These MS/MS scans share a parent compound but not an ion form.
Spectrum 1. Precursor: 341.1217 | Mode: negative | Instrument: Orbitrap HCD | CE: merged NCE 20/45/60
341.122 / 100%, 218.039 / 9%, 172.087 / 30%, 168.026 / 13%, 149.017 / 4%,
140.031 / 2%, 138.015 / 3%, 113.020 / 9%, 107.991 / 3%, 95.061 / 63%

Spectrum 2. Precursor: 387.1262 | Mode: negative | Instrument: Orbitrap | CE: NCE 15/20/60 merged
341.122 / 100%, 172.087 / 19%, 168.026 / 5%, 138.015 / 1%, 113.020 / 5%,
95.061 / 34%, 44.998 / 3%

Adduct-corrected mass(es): 342.1290 from 341.1217 as [M-H]-, 342.1280 from 387.1262 as [M+HCOO]-.
formula: C18H16F2N4O
fragments: from the [M+HCOO]- precursor, 341.122 C18H15F2N4O-, 172.087 C10H10N3-, 113.020 C6H3F2-, 95.061 C5H7N2-
smiles: c1(C)cc(C)nn1-c1ccc(C(=O)NCc2cc(F)cc(F)c2)cn1
name: N-[(3,5-DIFLUOROPHENYL)METHYL]-6-(3,5-DIMETHYL-1H-PYRAZOL-1-YL)PYRIDINE-3-CARBOXAMIDE
